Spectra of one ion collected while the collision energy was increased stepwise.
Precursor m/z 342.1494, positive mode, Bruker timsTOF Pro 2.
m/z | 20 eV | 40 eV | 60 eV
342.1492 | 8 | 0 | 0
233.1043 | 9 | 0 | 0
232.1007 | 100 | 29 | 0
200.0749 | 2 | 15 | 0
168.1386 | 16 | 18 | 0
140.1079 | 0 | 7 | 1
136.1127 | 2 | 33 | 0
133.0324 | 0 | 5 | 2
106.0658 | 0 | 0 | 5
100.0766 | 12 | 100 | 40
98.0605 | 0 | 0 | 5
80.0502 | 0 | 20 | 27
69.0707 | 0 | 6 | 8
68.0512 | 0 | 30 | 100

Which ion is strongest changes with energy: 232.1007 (C10H18NO3S+) at the low end, 68.0512 (C4H6N+) at the high end.
{"adduct": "[M+H]+", "fragments": "232.1007 C10H18NO3S+; 200.0749 C9H14NO2S+; 100.0766 C5H10NO+; 80.0502 C5H6N+; 68.0512 C4H6N+", "formula": "C15H23N3O4S", "smiles": "COC1CC(c2nc(C3CC3)no2)N(S(=O)(=O)CCC2CC2)C1"}
